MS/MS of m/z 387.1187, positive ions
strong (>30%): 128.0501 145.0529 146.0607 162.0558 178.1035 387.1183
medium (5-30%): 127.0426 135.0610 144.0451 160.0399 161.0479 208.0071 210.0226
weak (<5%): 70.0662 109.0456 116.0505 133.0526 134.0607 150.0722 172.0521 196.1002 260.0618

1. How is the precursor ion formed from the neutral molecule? [M+H]+
2. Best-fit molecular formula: C20H19FN2O3S
3. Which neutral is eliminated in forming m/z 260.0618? C7H8FO
4. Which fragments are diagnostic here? 109.0456 = fluorobenzyl, 70.0662 = pyrrolinium (proline/pyrrolidine immonium)
5. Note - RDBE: 12
6. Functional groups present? sulfonamide; benzene ring; pyridine; pyrrolidine; aryl fluoride
7. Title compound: 6-({2-[(4-fluorophenyl)methyl]pyrrolidin-1-yl}sulfonyl)-1,2-dihydroquinolin-2-one
8. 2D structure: O=c1ccc2cc(S(=O)(=O)N3CCCC3Cc3ccc(F)cc3)ccc2[nH]1
9. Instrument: Bruker timsTOF Pro 2
10. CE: 40 eV
11. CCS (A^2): 183.0
